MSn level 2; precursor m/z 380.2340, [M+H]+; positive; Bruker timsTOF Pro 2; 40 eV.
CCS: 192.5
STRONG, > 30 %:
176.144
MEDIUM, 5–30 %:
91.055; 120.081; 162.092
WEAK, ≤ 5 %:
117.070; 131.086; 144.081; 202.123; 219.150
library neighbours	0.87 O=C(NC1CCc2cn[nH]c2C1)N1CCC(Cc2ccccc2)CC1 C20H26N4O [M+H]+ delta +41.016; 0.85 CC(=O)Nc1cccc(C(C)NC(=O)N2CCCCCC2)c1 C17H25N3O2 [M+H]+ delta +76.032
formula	C23H29N3O2
smiles	CC(=O)Nc1cccc(C(C)NC(=O)N2CCC(Cc3ccccc3)CC2)c1
